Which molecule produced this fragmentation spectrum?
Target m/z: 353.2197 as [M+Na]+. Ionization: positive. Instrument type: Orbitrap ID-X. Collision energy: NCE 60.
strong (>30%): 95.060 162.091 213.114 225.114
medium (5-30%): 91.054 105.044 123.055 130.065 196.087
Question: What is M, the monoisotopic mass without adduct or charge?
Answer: 330.2307
Question: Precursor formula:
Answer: C20H30N2NaO2+
Question: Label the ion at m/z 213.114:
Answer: C14H15NO+
Question: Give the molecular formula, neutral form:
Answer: C20H30N2O2
Question: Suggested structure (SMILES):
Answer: CC(C)(C)CC(=O)NCC(=O)N1CCCC1CCc1ccccc1
